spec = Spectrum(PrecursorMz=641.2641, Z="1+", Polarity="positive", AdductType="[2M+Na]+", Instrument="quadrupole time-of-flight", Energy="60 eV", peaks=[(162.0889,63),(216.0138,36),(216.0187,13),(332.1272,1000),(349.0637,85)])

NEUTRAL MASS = 309.1376
FORMULA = C16H20FNO4
FRAGMENTS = 332.1272 C16H20FNNaO4+, 162.0889 C8H13NNaO+
SMILES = COc1ccc(C(=O)N2CCCCC2CCC(=O)O)cc1F
